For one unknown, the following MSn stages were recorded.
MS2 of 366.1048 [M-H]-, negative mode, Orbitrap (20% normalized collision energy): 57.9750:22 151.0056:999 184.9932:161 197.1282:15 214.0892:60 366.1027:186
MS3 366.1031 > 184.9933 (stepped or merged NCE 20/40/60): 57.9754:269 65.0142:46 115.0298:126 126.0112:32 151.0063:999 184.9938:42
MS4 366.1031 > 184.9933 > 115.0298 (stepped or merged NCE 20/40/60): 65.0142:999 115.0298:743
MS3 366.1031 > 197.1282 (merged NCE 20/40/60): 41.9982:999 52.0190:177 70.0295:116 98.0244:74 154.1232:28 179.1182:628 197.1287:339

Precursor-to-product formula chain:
C17H21ClN3O2S- -(C10H15NO2)-> C7H6ClN2S- -(ClH3S)-> C7H3N2-
Which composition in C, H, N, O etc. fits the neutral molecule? C17H22ClN3O2S. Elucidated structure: CCCCCCNC(=O)CC1SC(Nc2ccc(Cl)cc2)=NC1=O.
